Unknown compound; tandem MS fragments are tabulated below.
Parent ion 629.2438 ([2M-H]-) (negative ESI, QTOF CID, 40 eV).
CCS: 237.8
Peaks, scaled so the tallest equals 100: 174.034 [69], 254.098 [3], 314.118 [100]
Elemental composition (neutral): C13H21N3O4S
Molecular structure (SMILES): C(C(=O)O)C1(NS(=O)(=O)c2cnn(CC)c2)CCCCC1
